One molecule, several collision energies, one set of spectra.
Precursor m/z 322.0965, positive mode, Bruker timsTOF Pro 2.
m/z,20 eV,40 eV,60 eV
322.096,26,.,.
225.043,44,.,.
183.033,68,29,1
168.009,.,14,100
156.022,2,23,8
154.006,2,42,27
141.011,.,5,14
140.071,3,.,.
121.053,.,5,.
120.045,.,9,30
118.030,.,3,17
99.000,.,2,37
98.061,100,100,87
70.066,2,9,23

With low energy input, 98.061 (C5H8NO+) is the prominent product ion; with high energy input, 168.009 (C10H2NO2+) is.
Q: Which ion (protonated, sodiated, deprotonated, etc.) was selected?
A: [M+H]+
Q: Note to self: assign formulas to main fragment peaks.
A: 225.043 C10H10ClN2O2+, 183.033 C8H8ClN2O+, 168.009 C10H2NO2+, 141.011 C7H6ClO+, 120.045 C7H6NO+, 118.030 C7H4NO+, 99.000 C5H4Cl+, 98.061 C5H8NO+
Q: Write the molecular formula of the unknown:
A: C15H16ClN3O3
Q: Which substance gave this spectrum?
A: 6-{[3-(3-chloro-2-methoxyphenyl)-1,2,4-oxadiazol-5-yl]methyl}piperidin-2-one
Q: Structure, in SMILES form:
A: COc1c(Cl)cccc1-c1noc(CC2CCCC(=O)N2)n1
